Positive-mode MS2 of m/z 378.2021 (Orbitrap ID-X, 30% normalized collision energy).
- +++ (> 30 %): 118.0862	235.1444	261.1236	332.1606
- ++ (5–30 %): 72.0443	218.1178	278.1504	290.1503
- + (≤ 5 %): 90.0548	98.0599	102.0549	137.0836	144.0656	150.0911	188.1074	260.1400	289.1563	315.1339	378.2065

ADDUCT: [M+H]+
NEUTRAL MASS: 377.1951
FORMULA: C19H27N3O5
SMILES: CCOC(=O)CCNC(=O)NCC1CC(=O)N(c2ccc(OCC)cc2)C1
